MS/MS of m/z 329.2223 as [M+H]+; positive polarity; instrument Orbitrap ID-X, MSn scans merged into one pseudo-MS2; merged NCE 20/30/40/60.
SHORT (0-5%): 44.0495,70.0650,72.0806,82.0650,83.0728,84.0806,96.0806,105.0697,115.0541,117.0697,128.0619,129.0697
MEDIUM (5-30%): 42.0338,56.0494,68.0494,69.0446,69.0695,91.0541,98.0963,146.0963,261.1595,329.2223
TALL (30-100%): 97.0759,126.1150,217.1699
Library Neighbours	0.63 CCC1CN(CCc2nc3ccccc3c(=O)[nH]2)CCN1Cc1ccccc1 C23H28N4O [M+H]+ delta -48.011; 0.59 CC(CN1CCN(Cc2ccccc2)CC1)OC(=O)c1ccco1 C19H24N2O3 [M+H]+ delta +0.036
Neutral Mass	328.2151
Formula	C20H28N2O2
Diagnostic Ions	91.0541 = benzyl/tropylium
Smiles	O=C(OC1CCCC1)N1CCN(C2CC2)CC1Cc1ccccc1
